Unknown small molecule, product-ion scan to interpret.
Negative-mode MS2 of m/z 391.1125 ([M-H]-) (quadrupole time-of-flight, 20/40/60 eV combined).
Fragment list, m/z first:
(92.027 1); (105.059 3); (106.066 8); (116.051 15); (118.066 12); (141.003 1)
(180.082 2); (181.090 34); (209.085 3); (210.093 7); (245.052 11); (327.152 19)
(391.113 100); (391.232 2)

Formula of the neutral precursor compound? C22H20N2O3S. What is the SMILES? Cc1ccc(NS(=O)(=O)c2ccc(C(=O)N3CCc4ccccc43)cc2)cc1.
